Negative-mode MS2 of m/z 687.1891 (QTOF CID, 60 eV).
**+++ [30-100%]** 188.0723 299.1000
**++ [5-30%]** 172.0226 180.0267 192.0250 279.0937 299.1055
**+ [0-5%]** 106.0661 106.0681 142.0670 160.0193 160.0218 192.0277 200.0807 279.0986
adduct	[2M-H]-
neutral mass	344.0984
formula	C15H15F3N2O4
fragments	188.0723 C11H10NO2-
smiles	O=C(O)Cc1cccc(NC(=O)C2CC(=O)N(CC(F)(F)F)C2)c1
name	2-{3-[5-oxo-1-(2,2,2-trifluoroethyl)pyrrolidine-3-amido]phenyl}acetic acid
